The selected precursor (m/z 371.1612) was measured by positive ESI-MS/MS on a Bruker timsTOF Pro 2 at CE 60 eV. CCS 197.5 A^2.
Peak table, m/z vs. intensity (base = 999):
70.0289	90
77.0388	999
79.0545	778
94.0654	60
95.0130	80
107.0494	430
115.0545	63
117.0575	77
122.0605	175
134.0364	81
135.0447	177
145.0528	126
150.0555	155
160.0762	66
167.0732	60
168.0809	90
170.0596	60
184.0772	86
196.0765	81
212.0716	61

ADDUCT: [M+H]+
PRECURSOR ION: C20H23N2O5+
DIAGNOSTIC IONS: 135.0447 = methylenedioxybenzyl or methoxybenzoyl, 77.0388 = phenyl
FORMULA: C20H22N2O5
SMILES: COc1ccc(C(=O)N2CCOCC2)cc1NC(=O)C1CC1c1ccco1
